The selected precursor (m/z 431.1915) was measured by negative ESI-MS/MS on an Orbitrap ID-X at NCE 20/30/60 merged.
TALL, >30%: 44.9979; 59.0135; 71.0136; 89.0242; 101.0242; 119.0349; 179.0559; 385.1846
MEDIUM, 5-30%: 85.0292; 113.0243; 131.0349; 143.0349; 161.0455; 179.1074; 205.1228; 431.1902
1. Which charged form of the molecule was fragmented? [M+HCOO]-
2. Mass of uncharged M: 386.1941
3. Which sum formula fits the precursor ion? C20H31O10-
4. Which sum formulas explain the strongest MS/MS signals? 385.1846 C19H29O8-; 179.0559 C6H11O6-; 119.0349 C4H7O4-; 101.0242 C4H5O3-; 89.0242 C3H5O3-; 71.0136 C3H3O2-; 59.0135 C2H3O2-; 44.9979 CHO2-
5. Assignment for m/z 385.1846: C19H29O8-
6. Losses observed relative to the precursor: CH2O2 (formic acid from the adduct) to 385.1846
7. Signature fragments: 113.0243 = hexuronic-acid or hexose ring fragment; 59.0135 = acetate or sugar cross-ring ion
8. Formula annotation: C19H30O8
9. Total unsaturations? 5
10. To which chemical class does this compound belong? Fatty Acyls / Fatty acyl glycosides
11. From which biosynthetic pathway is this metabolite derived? Terpenoids; Apocarotenoids; Megastigmanes
12. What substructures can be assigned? ketone, alcohol, glycoside
13. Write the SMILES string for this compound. C1(=O)C=C(C)C(C=CC(CO)OC2OC(CO)C(O)C(O)C2O)C(C)(C)C1
14. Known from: Opuntia ficus-indica
